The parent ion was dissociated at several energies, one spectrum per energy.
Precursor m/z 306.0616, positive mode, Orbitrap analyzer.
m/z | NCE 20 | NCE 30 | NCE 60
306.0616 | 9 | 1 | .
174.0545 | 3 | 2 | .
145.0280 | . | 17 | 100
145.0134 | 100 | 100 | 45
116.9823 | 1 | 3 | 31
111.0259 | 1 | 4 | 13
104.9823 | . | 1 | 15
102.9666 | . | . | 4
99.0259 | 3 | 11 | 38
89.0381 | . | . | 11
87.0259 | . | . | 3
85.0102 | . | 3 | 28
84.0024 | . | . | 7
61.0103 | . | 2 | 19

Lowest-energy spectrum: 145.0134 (C6H9S2+) on top. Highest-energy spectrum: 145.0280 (C9H5O2+) on top.
{"adduct": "[M+H-H2O]+", "fragments": "145.0280 C9H5O2+, 145.0134 C6H9S2+, 116.9823 C4H5S2+, 111.0259 C6H7S+, 104.9823 C3H5S2+, 99.0259 C5H7S+, 89.0381 C7H5+, 85.0102 C4H5S+", "formula": "C15H17NO3S2", "smiles": "O=C(NCC1(O)CSCCSC1)c1cc2ccccc2o1"}
